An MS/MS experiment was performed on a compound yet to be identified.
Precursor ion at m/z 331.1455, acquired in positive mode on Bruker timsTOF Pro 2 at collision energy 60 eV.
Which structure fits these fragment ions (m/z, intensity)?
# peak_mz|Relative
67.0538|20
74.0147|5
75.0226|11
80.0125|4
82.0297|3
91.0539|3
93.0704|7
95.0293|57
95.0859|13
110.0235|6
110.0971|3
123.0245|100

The [M+H-NH3]+ assignment implies a neutral mass of 331.1455 + 16.0193 = 347.1648 Da.
Of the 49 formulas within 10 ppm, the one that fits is C18H22FN3O3 (+0.7 ppm, RDBE 9).
Explained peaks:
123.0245 C7H4FO+, loss of C11H16N2O2
110.0235 C5H4NO2+, loss of C13H16FNO
95.0859 C7H11+, loss of C11H9FN2O3
95.0293 C6H4F+, loss of C12H16N2O3
93.0704 C7H9+, loss of C11H11FN2O3
80.0125 C4H2NO+, loss of C14H18FNO2
75.0226 C6H3+, loss of C12H17FN2O3
74.0147 C6H2+, loss of C12H18FN2O3
67.0538 C5H7+, loss of C13H13FN2O3
Fragment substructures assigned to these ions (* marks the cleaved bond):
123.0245 *C(=O)c1ccccc1F
95.0859 *CCCC1(C*)CC1
95.0293 *c1ccccc1F
93.0704 *CCCC1(C*)CC1
The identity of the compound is NC(=O)CC(NC(=O)c1ccccc1F)C(=O)N1CCCC2(CC2)C1, formula C18H22FN3O3.
